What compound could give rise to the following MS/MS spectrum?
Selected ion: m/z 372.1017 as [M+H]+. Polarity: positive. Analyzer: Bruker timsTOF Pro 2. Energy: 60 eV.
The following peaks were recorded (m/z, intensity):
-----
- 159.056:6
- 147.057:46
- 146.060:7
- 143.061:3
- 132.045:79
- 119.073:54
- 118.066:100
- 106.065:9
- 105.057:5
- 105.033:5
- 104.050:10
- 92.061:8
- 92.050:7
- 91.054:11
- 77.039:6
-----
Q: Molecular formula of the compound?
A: C18H17N3O4S
Q: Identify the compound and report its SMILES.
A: CS(=O)(=O)Cc1ccc(NC(=O)Cn2ncc(=O)c3ccccc32)cc1
